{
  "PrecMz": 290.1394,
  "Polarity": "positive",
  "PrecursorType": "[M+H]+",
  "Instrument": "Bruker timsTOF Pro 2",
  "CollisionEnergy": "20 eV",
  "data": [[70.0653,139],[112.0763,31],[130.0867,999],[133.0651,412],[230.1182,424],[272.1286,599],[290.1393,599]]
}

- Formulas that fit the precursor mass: C16H19NO4 (+2.5 ppm), C14H21F2NOS (+3.2 ppm), C10H21F2NO6 (-5.4 ppm), C11H20ClN5O2 (+5.4 ppm); 22 CHNOPSFCl formulas within 10 ppm
- What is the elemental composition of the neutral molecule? C16H19NO4
- Which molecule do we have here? 2-{1-[2-(2,3-dihydro-1-benzofuran-5-yl)acetyl]pyrrolidin-2-yl}acetic acid
- Enter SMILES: O=C(O)CC1CCCN1C(=O)Cc1ccc2c(c1)CCO2
